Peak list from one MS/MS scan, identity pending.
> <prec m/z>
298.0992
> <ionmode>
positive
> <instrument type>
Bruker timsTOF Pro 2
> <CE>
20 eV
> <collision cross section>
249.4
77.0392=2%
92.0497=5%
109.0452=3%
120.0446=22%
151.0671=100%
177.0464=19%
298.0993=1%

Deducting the [M+H]+ adduct from the precursor gives 298.0992 - 1.0073 = 297.0919 Da.
36 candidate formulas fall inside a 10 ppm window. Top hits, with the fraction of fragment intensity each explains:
C9H12FN9S -0.4 ppm, 100%
C16H12FN3O2 +1.9 ppm, 100%
C13H13F2N3O3 -1.9 ppm, 100%
C11H13ClFN7 +4.8 ppm, 100%
Explained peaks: C16H12FN3O2 ties C9H12FN9S. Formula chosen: C16H12FN3O2 (+1.9 ppm, RDBE 12).
Explaining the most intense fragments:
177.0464 C9H6FN2O+, loss of C7H7NO
151.0671 C8H8FN2+, loss of C8H5NO2
120.0446 C7H6NO+, loss of C9H7FN2O
92.0497 C6H6N+, loss of C10H7FN2O2
Substructure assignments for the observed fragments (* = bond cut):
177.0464 *c1nc(-c2ccc(C)c(F)c2)no1
120.0446 *C(=O)Nc1ccccc1
92.0497 *Nc1ccccc1
Output: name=3-(3-fluoro-4-methylphenyl)-N-phenyl-1,2,4-oxadiazole-5-carboxamide; formula=C16H12FN3O2; smiles=Cc1ccc(-c2noc(C(=O)Nc3ccccc3)n2)cc1F
